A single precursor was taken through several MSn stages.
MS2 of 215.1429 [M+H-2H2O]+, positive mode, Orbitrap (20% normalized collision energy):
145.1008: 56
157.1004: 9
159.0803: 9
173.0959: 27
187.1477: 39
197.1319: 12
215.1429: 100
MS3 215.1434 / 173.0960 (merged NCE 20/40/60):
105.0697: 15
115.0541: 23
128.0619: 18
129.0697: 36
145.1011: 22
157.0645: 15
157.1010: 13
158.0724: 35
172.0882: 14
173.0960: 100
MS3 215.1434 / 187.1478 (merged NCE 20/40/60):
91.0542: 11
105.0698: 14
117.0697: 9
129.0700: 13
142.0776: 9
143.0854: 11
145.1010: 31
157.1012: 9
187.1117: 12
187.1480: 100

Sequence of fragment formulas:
C15H19O+, minus C3H6 gives C12H13O+
C15H19O+, minus CO gives C14H19+
Question: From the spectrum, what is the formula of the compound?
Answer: C15H22O3
Question: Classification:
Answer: Lipids and lipid-like molecules > Prenol lipids
Question: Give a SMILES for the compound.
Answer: CC(C)=C1CC2(O)C(CCC2(C)O)C(C)=CC1=O
Question: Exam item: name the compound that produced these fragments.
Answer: Procurcumadiol
